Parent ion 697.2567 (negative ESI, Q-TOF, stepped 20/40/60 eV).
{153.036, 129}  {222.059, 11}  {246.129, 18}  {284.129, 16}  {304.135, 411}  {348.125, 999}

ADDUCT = [2M-H]-
NEUTRAL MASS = 349.1326
FORMULA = C18H20FNO5
FRAGMENTS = 348.125 C18H19FNO5-, 304.135 C17H19FNO3-, 153.036 C8H6FO2-
SMILES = COC(=O)c1cc(F)cc(C(=O)N2C(C(=O)O)CC3CCCCC32)c1
